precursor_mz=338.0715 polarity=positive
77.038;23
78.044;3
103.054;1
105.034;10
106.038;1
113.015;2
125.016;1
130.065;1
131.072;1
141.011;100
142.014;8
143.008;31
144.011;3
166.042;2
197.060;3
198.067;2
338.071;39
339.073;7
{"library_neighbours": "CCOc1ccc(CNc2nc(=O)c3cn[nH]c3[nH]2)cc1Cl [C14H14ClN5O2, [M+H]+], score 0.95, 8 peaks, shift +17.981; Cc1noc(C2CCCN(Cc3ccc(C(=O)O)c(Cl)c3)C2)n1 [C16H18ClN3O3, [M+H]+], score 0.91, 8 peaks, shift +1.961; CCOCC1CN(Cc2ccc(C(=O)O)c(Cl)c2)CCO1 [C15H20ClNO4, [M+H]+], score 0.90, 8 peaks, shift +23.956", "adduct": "[M+H]+", "formula": "C17H17Cl2NO2", "fragments": "141.011 C7H6ClO+; 105.034 C7H5O+; 77.038 C6H5+", "diagnostic_ions": "77.038 = phenyl", "smiles": "Oc1cccc(CN2CCOC(c3ccc(Cl)cc3)C2)c1Cl", "instrument": "Bruker timsTOF Pro 2", "collision_energy": "20/40/60 eV combined", "ccs": "178.7"}
